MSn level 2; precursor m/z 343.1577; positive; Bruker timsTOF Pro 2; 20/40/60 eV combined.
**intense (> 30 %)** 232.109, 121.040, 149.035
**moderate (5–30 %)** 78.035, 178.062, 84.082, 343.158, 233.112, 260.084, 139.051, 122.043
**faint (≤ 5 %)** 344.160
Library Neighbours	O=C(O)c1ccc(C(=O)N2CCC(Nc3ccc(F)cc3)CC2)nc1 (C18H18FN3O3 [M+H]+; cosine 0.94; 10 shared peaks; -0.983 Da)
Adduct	[M+H]+
Formula	C18H19FN4O2
Fragments	232.109 C12H14N3O2+, 178.062 C8H8N3O2+, 149.035 C7H5N2O2+, 121.040 C6H5N2O+, 84.082 C5H10N+
Rdbe	11
Smiles	NC(=O)c1ccc(C(=O)N2CCC(Nc3ccccc3F)CC2)nc1
